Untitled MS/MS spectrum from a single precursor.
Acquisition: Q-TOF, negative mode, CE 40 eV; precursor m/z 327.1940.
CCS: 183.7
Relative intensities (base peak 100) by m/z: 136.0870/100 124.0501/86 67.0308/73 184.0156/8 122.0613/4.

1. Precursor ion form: [M-H]-
2. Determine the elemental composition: C17H24N6O
3. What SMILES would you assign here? CCc1nc(C)cc(N2CCCC(n3ccc(C(=O)NC)n3)C2)n1
